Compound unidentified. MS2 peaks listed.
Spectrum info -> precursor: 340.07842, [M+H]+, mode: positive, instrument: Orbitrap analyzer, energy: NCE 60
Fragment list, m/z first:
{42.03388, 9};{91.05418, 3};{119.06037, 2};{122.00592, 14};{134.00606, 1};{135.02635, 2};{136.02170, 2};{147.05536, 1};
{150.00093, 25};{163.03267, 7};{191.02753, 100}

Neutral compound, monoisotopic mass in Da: 339.0711
Formula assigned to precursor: C14H18N3O3S2+
Top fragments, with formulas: 191.02753 C9H7N2OS+; 163.03267 C8H7N2S+; 42.03388 C2H4N+
m/z 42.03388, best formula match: C2H4N+
Assign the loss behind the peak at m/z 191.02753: C5H11NO2S
Formula: C14H17N3O3S2
Unsaturation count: 8
Present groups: amide; pyrrolidine; thiophene; pyrazole
Candidate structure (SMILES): Cn1cc(C(=O)N2CCC(S(C)(=O)=O)C2)c(-c2cccs2)n1
